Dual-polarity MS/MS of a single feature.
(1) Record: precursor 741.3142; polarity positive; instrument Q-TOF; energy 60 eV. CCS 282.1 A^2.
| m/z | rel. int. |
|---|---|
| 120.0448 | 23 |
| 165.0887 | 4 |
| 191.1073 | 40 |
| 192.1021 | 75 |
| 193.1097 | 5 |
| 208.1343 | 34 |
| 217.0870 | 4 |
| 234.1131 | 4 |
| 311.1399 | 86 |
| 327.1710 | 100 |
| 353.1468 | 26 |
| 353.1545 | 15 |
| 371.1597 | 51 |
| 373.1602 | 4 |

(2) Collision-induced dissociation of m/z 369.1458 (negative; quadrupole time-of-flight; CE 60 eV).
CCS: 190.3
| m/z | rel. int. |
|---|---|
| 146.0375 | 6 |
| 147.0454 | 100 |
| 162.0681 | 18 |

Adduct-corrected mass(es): 370.1535 from 741.3142 as [2M+H]+; 370.1531 from 369.1458 as [M-H]-.
Formula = C20H22N2O5
Fragments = from the [M-H]- precursor, 162.0681 C10H10O2-, 147.0454 C9H7O2-, 146.0375 C9H6O2-
Name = 2-{6,7-dimethoxy-2-[2-(pyridin-3-yl)acetyl]-1,2,3,4-tetrahydroisoquinolin-1-yl}acetic acid
Smiles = COc1cc2c(cc1OC)C(CC(=O)O)N(C(=O)Cc1cccnc1)CC2
